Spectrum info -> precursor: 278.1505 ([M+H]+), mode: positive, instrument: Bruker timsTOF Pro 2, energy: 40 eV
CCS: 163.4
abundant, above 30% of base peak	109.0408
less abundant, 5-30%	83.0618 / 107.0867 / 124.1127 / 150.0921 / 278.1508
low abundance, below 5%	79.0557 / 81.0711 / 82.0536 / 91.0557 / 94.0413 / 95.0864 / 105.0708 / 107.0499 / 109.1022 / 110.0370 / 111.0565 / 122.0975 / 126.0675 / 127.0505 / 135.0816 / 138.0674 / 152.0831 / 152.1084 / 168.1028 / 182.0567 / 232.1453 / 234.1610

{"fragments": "232.1453 C13H18N3O+, 150.0921 C9H12NO+, 124.1127 C8H14N+, 109.0408 C5H5N2O+, 107.0867 C8H11+, 83.0618 C4H7N2+, 81.0711 C6H9+, 79.0557 C6H7+", "neutral_losses": "CH2O2 (formic acid (or H2O + CO)) to 232.1453", "formula": "C14H19N3O3", "groups": "carboxylic acid; amide; pyrrolidine; pyrazole", "smiles": "Cn1nccc1C(=O)N1C(C(=O)O)CC2CCCCC21", "name": "1-(1-methyl-1H-pyrazole-5-carbonyl)-octahydro-1H-indole-2-carboxylic acid"}
